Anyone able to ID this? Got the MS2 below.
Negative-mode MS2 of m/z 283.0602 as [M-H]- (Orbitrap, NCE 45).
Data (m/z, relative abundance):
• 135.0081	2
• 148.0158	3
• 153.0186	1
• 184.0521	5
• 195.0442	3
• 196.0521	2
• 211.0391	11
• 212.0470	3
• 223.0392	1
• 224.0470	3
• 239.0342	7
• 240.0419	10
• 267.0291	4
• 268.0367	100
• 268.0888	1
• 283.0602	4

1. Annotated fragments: 268.0367 C15H8O5-; 267.0291 C15H7O5-; 240.0419 C14H8O4-; 239.0342 C14H7O4-; 224.0470 C14H8O3-
2. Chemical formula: C16H12O5
3. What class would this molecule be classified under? Isoflavonoids
4. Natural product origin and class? Shikimates and Phenylpropanoids / Isoflavonoids
5. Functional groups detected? phenol; methoxy; benzene ring
6. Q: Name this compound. 3'-Methoxydaidzein
7. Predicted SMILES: COc1cc(-c2coc3cc(O)ccc3c2=O)ccc1O
